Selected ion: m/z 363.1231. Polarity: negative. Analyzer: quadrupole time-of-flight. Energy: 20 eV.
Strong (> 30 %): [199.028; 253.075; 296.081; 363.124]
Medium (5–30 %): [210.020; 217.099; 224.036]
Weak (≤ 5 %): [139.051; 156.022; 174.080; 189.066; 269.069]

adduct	[M-H]-
formula	C17H21ClN4O3
smiles	CCOc1ncc(C(=O)NC(c2nc(C3CC3)no2)C(C)C)cc1Cl
